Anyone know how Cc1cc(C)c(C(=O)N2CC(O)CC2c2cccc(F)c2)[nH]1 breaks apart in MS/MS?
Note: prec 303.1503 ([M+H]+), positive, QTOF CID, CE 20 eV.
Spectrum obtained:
mz_values = np.array([122.0603, 303.1507, 182.0980, 208.0773, 147.0607, 190.0664, 164.0879, 86.0241])
intensity_values = np.array([100, 95, 23, 20, 13, 7, 6, 5])
ion = ["C7H8NO+", "C17H20FN2O2+", "C10H13FNO+", "C11H11FNO2+", "C10H8F+", "C11H9FNO+", "C10H11FN+", "C3H4NO2+"]
Ion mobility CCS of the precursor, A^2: 165.4
